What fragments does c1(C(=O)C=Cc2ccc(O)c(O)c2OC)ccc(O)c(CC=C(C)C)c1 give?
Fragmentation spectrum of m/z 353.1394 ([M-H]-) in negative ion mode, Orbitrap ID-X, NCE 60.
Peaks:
177.0190 , 8; 161.0972 , 3; 151.0402 , 3; 150.0321 , 100; 149.0243 , 31; 121.0292 , 12
